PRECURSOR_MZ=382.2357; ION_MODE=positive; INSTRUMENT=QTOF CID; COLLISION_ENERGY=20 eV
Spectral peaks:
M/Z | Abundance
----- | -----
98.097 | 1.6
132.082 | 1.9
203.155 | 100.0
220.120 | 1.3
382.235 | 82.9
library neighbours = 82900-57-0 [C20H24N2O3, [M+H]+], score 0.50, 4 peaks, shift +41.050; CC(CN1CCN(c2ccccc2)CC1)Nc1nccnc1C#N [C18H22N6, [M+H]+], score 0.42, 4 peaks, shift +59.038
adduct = [M+H]+
neutral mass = 381.2277
candidate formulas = C19H40ClNS2 (-1.7 ppm), C20H27N7O (+1.9 ppm), C14H32ClN7O3 (+7.6 ppm), C13H32N7O4P (+8.1 ppm), C12H28FN9O4 (+9.4 ppm); 38 CHNOPSFCl formulas within 10 ppm
formula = C20H27N7O
fragments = 203.155 C13H19N2+
smiles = n1cnc2nc(COC)cc(NC(C)CN3CCN(c4ccccc4)CC3)n12
